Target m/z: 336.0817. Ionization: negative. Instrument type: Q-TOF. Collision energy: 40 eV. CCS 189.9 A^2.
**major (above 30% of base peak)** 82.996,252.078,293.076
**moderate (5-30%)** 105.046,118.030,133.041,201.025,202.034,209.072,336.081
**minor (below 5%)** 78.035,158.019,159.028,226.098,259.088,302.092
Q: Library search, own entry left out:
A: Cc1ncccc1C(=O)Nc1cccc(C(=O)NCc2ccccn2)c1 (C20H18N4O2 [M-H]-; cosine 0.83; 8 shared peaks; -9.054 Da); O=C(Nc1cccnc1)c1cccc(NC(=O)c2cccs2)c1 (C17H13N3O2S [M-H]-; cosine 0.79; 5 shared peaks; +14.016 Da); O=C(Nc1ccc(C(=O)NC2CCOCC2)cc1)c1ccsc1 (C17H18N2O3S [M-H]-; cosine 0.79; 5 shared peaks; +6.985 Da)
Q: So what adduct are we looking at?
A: [M-H]-
Q: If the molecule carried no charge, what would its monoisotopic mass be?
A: 337.0885
Q: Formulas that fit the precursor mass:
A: C12H14F3N3O5 (+1.2 ppm), C18H15N3O2S (+1.4 ppm), C10H19F4N3OS2 (-4.7 ppm), C20H13F2NO2 (-7.3 ppm); 84 CHNOPSFCl formulas within 10 ppm
Q: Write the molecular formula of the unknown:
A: C18H15N3O2S
Q: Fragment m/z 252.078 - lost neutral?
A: C4H4S
Q: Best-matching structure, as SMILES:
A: O=C(NCc1ccncc1)c1ccc(NC(=O)c2ccsc2)cc1
Q: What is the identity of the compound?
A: N-(4-{[(pyridin-4-yl)methyl]carbamoyl}phenyl)thiophene-3-carboxamide
